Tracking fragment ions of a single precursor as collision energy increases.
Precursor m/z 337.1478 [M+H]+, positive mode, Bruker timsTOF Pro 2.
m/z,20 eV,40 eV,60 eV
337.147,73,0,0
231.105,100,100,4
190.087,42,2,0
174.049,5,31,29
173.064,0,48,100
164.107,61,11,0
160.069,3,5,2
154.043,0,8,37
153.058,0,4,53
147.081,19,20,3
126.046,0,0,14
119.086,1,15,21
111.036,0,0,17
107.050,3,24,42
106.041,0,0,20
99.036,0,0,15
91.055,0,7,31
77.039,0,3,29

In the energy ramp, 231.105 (C9H13F2N4O+) starts as the base peak and 173.064 (C6H7F2N4+) ends as it.
1. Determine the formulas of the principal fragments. 231.105 C9H13F2N4O+, 190.087 C11H12NO2+, 174.049 C6H6F2N3O+, 173.064 C6H7F2N4+, 164.107 C10H14NO+, 153.058 C6H6FN4+, 147.081 C10H11O+, 126.046 C5H5FN3+
2. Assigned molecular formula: C16H18F2N4O2
3. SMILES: CC1COc2ccccc2CN1C(=O)Nc1ccn(CC(F)F)n1
4. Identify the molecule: N-[1-(2,2-difluoroethyl)-1H-pyrazol-3-yl]-3-methyl-2,3,4,5-tetrahydro-1,4-benzoxazepine-4-carboxamide
